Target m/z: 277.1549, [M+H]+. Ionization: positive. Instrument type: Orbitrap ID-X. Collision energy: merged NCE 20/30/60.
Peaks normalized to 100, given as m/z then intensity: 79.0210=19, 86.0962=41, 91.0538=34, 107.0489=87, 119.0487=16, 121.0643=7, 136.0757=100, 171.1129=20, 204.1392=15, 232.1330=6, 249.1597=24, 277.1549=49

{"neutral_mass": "276.1474", "precursor_ion": "C15H21N2O3+", "fragments": "249.1597 C14H21N2O2+; 136.0757 C8H10NO+; 107.0489 C7H7O+; 91.0538 C7H7+; 86.0962 C5H12N+", "neutral_losses": "CO (carbon monoxide) to 249.1597", "diagnostic_ions": "136.0757 = tyrosine immonium; 107.0489 = hydroxybenzyl; 91.0538 = benzyl/tropylium; 86.0962 = leucine/isoleucine immonium", "formula": "C15H20N2O3", "rdbe": "7", "class": "Organic acids and derivatives > Carboxylic acids and derivatives", "groups": "lactam, phenol, benzene ring, piperazine", "smiles": "CC(C)CC1NC(=O)C(Cc2ccc(O)cc2)NC1=O", "name": "cyclo(L-Tyr-L-Leu)"}
